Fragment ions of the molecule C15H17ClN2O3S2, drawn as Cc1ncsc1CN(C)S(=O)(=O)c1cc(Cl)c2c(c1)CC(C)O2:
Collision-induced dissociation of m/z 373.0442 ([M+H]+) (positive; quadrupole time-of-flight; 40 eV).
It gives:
strong (>30%): 113.030 [C5H7NS+]
medium (5-30%): 100.022 [C4H6NS+] 127.033 [C5H7N2S+] 141.048 [C6H9N2S+] 167.026 [C9H8ClO+] 183.021 230.988 [C9H8ClO3S+] 373.045 [C15H18ClN2O3S2+]
CCS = 188.9
